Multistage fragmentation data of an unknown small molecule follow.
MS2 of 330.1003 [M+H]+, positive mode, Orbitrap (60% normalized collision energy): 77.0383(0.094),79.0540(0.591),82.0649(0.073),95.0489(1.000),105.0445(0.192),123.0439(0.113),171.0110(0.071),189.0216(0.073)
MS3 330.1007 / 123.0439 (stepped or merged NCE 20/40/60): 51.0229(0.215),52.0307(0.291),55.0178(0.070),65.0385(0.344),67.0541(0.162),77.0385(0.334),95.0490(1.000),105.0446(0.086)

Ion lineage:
C14H20NO6S+, minus C7H13NO4S gives C7H7O2+
1. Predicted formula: C14H19NO6S
2. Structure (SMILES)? COc1ccccc1S(=O)(=O)N1CCC(OCC(=O)O)CC1
